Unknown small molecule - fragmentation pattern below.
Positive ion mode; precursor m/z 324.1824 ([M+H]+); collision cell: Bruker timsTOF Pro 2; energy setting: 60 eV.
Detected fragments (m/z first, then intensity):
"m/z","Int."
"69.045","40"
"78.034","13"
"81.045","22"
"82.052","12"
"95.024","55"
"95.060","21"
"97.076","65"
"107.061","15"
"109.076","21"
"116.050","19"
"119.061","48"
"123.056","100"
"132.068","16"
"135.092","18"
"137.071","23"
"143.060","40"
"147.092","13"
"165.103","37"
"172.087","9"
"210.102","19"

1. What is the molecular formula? C18H21N5O
2. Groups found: aniline nitrogen; benzene ring; imidazole; pyrimidine
3. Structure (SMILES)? CCn1ccnc1C1OCCC1Nc1ncnc2c(C)cccc12
4. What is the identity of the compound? N-[(2S,3S)-2-(1-ethyl-1H-imidazol-2-yl)oxolan-3-yl]-8-methylquinazolin-4-amine
